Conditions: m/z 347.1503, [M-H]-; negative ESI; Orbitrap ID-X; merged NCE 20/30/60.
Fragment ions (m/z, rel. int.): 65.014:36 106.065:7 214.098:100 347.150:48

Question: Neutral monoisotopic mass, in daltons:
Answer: 348.1586
Question: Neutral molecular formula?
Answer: C20H20N4O2
Question: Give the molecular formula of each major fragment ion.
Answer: 214.098 C12H12N3O-, 106.065 C7H8N-
Question: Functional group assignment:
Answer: amide; benzene ring; pyrazole
Question: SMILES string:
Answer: N(C(=O)c1cc(C(=O)Nc2ccccc2C)n(C)n1)c1ccccc1C
